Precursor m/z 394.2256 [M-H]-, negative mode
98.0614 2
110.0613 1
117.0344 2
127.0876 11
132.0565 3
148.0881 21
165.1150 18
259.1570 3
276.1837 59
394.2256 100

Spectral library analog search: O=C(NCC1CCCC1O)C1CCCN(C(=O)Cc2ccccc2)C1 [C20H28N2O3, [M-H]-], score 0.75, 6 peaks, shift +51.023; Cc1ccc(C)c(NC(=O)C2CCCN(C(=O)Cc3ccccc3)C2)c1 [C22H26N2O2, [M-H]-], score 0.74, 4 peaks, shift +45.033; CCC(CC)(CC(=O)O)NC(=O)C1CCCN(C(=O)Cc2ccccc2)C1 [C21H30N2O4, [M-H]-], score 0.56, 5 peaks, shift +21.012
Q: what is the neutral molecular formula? C22H29N5O2
Candidate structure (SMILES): Cc1nc(C2CCCCN2C(=O)C2CCCN(C(=O)Cc3ccccc3)C2)n[nH]1
Instrument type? Bruker timsTOF Pro 2
Collision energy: 20/40/60 eV combined
Collision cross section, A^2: 196.8
